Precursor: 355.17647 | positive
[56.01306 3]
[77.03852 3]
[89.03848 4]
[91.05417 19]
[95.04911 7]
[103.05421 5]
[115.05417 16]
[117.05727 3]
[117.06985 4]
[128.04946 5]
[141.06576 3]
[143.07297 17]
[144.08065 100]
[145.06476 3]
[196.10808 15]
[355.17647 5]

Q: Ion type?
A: [M+H]+
Q: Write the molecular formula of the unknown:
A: C19H22N4O3
Q: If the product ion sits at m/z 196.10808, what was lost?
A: C10H9NO
Q: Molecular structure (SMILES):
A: CCc1nnc(C2CC(O)CN2C(=O)Cn2cc(C)c3ccccc32)o1
Q: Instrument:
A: Orbitrap ID-X, MSn scans merged into one pseudo-MS2
Q: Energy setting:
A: NCE 20/30/40/60 merged
